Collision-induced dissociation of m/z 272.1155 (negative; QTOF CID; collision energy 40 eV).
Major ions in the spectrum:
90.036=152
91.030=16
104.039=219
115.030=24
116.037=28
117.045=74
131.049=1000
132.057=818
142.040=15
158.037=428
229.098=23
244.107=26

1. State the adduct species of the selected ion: [M-H]-
2. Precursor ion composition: C13H14N5O2-
3. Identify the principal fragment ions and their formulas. 131.049 C9H7O-, 90.036 C6H4N-
4. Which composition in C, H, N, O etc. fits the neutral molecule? C13H15N5O2
5. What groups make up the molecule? amide, benzene ring
6. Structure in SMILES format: O=C(Nc1cccc(-n2cnnn2)c1)C1CCOCC1
